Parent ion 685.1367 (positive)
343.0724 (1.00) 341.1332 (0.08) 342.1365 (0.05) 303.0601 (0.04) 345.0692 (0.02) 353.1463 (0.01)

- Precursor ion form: [2M+H]+
- Determine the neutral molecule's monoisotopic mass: 342.0650
- Empirical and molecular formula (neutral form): C15H13F3N2O2S
- Which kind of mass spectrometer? Bruker timsTOF Pro 2
- Which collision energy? 20 eV
- CCS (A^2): 246.5
